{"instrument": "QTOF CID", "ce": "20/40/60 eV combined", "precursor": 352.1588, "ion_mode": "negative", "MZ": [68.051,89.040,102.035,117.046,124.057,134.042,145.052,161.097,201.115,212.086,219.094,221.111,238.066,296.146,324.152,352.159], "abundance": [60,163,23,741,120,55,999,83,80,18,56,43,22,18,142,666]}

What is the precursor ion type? [M-H]-
Which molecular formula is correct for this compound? C19H20FN5O
Formula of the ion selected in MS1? C19H19FN5O-
Moieties: amide; benzene ring; aryl fluoride
Name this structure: N-(5-fluoro-2-methylphenyl)-3-methyl-2-(5-phenyl-2H-1,2,3,4-tetrazol-2-yl)butanamide
Predicted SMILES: Cc1ccc(F)cc1NC(=O)C(C(C)C)n1nnc(-c2ccccc2)n1
